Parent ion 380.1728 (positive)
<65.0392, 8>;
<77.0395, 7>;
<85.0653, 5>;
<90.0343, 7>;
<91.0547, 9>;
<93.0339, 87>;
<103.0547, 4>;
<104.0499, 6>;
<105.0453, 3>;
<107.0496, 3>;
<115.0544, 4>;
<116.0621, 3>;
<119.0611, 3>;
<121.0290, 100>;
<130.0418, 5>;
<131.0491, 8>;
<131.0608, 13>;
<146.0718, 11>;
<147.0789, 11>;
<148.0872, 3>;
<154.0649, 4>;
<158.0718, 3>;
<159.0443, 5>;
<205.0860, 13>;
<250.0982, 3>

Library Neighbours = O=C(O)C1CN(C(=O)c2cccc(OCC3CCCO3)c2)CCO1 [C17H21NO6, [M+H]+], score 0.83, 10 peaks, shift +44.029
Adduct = [M+H]+
Neutral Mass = 379.1644
Formula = C20H21N5O3
Smiles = Cc1nnnn1-c1cccc(NC(=O)c2cccc(OCC3CCCO3)c2)c1
Name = N-[3-(5-methyl-1H-1,2,3,4-tetrazol-1-yl)phenyl]-3-[(oxolan-2-yl)methoxy]benzamide
Instrument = Bruker timsTOF Pro 2
Collision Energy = 60 eV
Ccs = 202.0
